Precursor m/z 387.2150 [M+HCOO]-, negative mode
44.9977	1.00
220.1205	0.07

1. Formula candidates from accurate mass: C18H26N6O (0.0 ppm), C15H32F2N2O2S (+4.5 ppm), C16H31N4O2P (-4.9 ppm); 13 CHNOPSFCl formulas within 5 ppm
2. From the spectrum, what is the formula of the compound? C18H26N6O
3. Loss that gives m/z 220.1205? C9H13NO2
4. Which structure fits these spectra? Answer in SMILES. Cc1cc(N(C)C)nc(NCCNC(=O)Nc2ccc(C)c(C)c2)n1
5. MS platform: Orbitrap ID-X
6. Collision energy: NCE 20
